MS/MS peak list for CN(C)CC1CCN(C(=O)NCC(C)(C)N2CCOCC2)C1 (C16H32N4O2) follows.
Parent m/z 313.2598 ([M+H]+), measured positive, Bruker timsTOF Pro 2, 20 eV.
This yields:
88.077 : 2 / 129.139 : 33 / 155.119 : 6 / 185.129 : 100
226.192 : 35 / 313.261 : 70
Collision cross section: 181.3
